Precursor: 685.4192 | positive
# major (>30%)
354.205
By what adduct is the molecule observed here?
[2M+Na]+
Composition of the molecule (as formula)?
C20H29NO3
Rings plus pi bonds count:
7
Instrument:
Bruker timsTOF Pro 2
Collision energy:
40 eV
Collision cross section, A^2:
277.2
